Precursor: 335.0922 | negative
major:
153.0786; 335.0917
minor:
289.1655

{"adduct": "[M-H]-", "formula": "C15H17ClN4O3", "precursor_ion": "C15H16ClN4O3-", "smiles": "COc1cc(CC(=O)NC2CCOC2c2ncn[nH]2)ccc1Cl", "instrument": "Bruker timsTOF Pro 2", "collision_energy": "20 eV", "ccs": "180.2"}
